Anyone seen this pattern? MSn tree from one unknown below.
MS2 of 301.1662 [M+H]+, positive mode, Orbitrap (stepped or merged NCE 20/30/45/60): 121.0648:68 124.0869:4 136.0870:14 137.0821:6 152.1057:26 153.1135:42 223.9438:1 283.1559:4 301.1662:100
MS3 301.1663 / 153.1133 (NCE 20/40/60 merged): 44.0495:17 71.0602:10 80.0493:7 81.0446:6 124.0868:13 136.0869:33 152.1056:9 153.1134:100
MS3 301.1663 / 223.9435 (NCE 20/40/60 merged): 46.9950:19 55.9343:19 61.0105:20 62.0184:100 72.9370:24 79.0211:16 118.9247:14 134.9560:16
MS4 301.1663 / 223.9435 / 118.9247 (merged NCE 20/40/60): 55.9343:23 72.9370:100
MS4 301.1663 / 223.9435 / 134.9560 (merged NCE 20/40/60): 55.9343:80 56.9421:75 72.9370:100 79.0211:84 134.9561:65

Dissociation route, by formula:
C16H21N4O2+, minus C9H8O2 gives C7H13N4+
1. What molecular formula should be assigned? C16H20N4O2
2. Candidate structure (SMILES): O=C(Cc1ccc(OC)cc1)NCc1ccnc(N(C)C)n1
